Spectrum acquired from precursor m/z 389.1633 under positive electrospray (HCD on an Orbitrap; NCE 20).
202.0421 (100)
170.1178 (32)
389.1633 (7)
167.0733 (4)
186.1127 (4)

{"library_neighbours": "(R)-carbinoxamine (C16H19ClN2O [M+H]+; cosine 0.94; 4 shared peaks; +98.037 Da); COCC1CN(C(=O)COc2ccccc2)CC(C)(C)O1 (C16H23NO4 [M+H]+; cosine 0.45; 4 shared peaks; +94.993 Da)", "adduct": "[M+H]+", "candidate_formulas": "C21H25ClN2O3 (+1.7 ppm), C17H26F2N4S2 (-1.7 ppm), C18H29Cl2F3O (+3.3 ppm); 55 CHNOPSFCl formulas within 5 ppm", "formula": "C21H25ClN2O3", "fragments": "202.0421 C12H9ClN+; 186.1127 C9H16NO3+; 170.1178 C9H16NO2+; 167.0733 C12H9N+", "class": "Benzylethers", "smiles": "O=C(O)CCCN1CCC(OC(c2ccc(Cl)cc2)c2ccccn2)CC1", "name": "Bepotastine"}
